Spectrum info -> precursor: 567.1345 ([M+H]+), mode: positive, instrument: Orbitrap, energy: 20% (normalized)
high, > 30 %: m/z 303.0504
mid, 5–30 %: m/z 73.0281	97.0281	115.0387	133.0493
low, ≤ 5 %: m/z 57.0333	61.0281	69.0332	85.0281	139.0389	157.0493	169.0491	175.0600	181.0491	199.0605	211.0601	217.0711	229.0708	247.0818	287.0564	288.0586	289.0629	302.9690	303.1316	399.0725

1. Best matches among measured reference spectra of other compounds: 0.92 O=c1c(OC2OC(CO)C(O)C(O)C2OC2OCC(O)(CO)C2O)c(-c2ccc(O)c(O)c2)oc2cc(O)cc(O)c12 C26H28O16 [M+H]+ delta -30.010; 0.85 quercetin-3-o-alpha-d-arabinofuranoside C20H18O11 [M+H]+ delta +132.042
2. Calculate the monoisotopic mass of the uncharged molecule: 566.1272
3. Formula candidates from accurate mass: C21H22F4N4O10 (0.0 ppm), C25H26O15 (+0.1 ppm), C22H30Cl2FN4O6P (+1.4 ppm), C15H28Cl2N8O11 (+3.1 ppm); 414 CHNOPSFCl formulas within 5 ppm
4. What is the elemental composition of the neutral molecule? C25H26O15
5. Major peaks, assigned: 303.0504 C15H11O7+, 229.0708 C10H13O6+, 211.0601 C10H11O5+, 133.0493 C5H9O4+, 115.0387 C5H7O3+, 97.0281 C5H5O2+, 85.0281 C4H5O2+, 73.0281 C3H5O2+
6. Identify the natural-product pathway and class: Shikimates and Phenylpropanoids > Flavonoids
7. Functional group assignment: phenol; alcohol; glycoside; benzene ring
8. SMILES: O=c1c(OC2OC(CO)C(O)C2OC2OCC(O)C(O)C2O)c(-c2ccc(O)c(O)c2)oc2cc(O)cc(O)c12
9. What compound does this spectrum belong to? Quercetin 3-xylosyl-(1->2)-alpha-L-arabinofuranoside
10. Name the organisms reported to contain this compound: Persoonia gunnii, Cenarrhenes nitida, Bellendena montana, among others
